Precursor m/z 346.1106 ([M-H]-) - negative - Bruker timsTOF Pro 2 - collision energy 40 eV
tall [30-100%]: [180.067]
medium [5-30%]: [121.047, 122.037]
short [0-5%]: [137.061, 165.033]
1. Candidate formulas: C19H22FNS2 (+0.3 ppm), C9H20F3N7S2 (+1.5 ppm), C18H18FNO5 (+2.8 ppm), C13H16F3N5O3 (-7.6 ppm); 71 CHNOPSFCl formulas within 10 ppm
2. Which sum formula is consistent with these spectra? C18H18FNO5
3. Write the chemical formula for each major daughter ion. 180.067 C9H10NO3-; 122.037 C7H6O2-; 121.047 C8H6F-
4. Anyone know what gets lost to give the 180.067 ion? C9H7FO2
5. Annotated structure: C(C(=O)O)C(NC(=O)c1cc(OC)cc(OC)c1)c1ccc(F)cc1
